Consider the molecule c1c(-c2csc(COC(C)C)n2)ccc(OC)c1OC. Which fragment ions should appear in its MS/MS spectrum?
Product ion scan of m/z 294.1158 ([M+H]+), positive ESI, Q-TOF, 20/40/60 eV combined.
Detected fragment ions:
107.0502 / 12 "C7H7O+" | 123.0272 / 4 | 133.0118 / 7 | 151.0221 / 10 | 179.0170 / 33 |
193.0327 / 6 | 194.0406 / 42 | 234.0601 / 100 "C12H12NO2S+"
Ion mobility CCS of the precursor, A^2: 171.5
